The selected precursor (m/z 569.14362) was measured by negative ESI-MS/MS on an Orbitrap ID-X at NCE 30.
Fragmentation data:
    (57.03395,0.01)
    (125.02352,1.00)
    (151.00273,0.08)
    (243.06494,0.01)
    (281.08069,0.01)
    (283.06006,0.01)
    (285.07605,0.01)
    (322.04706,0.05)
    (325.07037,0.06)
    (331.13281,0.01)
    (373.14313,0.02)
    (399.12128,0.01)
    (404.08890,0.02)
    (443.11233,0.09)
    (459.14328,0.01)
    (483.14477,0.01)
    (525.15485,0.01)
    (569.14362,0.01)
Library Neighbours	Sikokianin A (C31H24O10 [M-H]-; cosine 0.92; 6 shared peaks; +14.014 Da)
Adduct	[M-H]-
Neutral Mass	570.1526
Candidate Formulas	C20H28FN10O3PS2 (0.0 ppm), C25H28F6O6S (-0.3 ppm), C28H28ClFN4O4S (+0.9 ppm), C32H26O10 (-3.0 ppm), C19H27ClF4N10S2 (+4.0 ppm); 391 CHNOPSFCl formulas within 5 ppm
Formula	C32H26O10
Precursor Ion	C32H25O10-
Np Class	Shikimates and Phenylpropanoids; Flavonoids; Flavanones
Smiles	COc1ccc(C2Oc3cc(O)cc(O)c3C(=O)C2C2C(=O)c3c(O)cc(O)cc3OC2c2ccc(OC)cc2)cc1
Name	(-)-CHAMAEJASMENIN B
